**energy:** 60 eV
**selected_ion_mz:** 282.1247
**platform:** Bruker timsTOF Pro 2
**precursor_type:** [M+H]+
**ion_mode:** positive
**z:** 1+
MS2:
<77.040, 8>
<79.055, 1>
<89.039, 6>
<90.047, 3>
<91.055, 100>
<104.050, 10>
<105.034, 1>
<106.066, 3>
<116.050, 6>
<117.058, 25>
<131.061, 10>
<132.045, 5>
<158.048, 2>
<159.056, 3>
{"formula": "C16H15N3O2", "smiles": "c1ccc(Cc2noc(-c3noc4c3CCCC4)n2)cc1"}
